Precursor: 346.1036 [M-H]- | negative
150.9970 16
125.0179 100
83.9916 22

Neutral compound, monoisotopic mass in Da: 347.1104. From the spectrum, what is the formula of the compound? C17H18FN3O2S. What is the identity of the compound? 3-{[1-(3-fluorophenyl)cyclopropyl]methyl}-1-{4H,6H,7H-pyrano[4,3-d][1,3]thiazol-2-yl}urea. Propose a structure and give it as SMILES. Fc1cccc(C2(CNC(=O)Nc3nc4c(s3)COCC4)CC2)c1. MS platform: Bruker timsTOF Pro 2. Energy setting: 40 eV. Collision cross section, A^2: 188.2.
